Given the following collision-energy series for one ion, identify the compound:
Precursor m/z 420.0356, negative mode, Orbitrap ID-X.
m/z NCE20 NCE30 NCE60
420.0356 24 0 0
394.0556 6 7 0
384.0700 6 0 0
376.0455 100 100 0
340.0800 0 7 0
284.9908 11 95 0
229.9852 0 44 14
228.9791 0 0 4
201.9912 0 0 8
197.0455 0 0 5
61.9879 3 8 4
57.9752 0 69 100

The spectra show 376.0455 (C21H14NO2S2-) as the strongest signal at low energy, with 57.9752 (CNS-) taking its place at high energy.
{"adduct": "[M-H]-", "fragments": "376.0455 C21H14NO2S2-; 57.9752 CNS-", "formula": "C22H15NO4S2", "smiles": "C1(=S)SC(=Cc2ccc(-c3ccc(C(=O)O)cc3)o2)C(=O)N1Cc1ccccc1", "name": "Leukadherin-1"}
